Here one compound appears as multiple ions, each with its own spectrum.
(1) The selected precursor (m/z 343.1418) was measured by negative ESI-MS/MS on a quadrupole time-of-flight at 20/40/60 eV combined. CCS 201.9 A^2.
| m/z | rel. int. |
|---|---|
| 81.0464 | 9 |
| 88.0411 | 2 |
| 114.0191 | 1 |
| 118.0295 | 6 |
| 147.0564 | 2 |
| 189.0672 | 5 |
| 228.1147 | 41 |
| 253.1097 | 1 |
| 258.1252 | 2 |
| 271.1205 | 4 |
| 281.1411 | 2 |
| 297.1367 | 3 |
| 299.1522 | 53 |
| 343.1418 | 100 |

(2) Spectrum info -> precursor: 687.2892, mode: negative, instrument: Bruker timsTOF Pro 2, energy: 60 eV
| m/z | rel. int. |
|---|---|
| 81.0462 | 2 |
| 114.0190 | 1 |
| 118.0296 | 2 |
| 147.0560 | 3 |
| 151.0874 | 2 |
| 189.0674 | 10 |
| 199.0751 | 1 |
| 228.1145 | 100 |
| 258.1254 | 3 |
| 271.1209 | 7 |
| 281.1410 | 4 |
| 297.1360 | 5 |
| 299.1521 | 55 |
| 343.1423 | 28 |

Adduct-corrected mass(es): 344.1491 from 343.1418 as [M-H]-; 344.1482 from 687.2892 as [2M-H]-.
Formula	C17H20N4O4
Fragments	from the [2M-H]- precursor, 299.1521 C16H19N4O2-; 297.1360 C16H17N4O2-; 271.1209 C14H15N4O2-; 228.1145 C13H14N3O-; 189.0674 C10H9N2O2-
Smiles	CCn1nc(C)cc1C(=O)Nc1ccc(C(=O)NC(C)C(=O)O)cc1
